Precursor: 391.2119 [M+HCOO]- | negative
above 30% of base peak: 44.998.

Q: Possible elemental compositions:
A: C15H31N4O3P (+0.9 ppm), C19H32F2OS (-1.4 ppm), C21H30O4 (-2.1 ppm), C14H27FN6O3 (+2.4 ppm), C9H28ClFN10O (+4.9 ppm); 12 CHNOPSFCl formulas within 5 ppm
Q: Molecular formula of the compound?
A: C21H30O4
Q: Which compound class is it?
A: Hydroxysteroids
Q: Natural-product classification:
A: Terpenoids; Steroids
Q: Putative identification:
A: Corticosterone
Q: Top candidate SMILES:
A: CC12CCC(=O)C=C1CCC1C2C(O)CC2(C)C(C(=O)CO)CCC12
Q: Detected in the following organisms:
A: Homo sapiens
Q: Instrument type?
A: Orbitrap ID-X
Q: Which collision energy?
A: NCE 60
